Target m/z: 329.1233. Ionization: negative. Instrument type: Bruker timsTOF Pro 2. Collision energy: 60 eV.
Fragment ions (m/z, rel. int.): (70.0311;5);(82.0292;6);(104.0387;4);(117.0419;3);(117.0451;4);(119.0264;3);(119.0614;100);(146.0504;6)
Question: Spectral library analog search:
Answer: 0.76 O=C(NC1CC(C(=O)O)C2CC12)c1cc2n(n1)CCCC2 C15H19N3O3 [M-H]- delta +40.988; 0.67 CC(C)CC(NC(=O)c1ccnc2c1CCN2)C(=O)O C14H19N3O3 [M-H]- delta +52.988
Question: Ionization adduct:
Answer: [M-H]-
Question: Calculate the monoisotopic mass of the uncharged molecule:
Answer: 330.1304
Question: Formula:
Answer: C14H17F3N4O2
Question: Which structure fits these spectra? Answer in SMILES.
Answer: O=C1CN(C(=O)C2CCCc3[nH]ncc32)CCN1CC(F)(F)F
